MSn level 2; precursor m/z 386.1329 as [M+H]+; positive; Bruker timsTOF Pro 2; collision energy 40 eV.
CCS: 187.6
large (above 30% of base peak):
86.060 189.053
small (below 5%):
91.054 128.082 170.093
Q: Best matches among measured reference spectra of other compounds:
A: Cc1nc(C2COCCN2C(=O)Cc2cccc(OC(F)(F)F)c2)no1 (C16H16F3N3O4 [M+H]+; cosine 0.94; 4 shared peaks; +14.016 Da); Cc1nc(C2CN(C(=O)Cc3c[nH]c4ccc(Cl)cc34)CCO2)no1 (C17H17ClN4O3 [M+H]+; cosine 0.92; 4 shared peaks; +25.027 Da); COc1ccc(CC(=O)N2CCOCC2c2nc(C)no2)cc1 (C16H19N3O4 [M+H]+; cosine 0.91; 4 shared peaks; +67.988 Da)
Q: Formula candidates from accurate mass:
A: C17H18F3N3O4 (+1.8 ppm), C28H16FN (-2.7 ppm), C13H17F2N9OS (+3.0 ppm), C11H20F5N3O6 (-4.2 ppm), C20H23N3OS2 (-6.8 ppm); 120 CHNOPSFCl formulas within 10 ppm
Q: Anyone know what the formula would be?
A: C17H18F3N3O4
Q: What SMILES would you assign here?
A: Cc1nc(C2COCCN2C(=O)Cc2cccc(OCC(F)(F)F)c2)no1
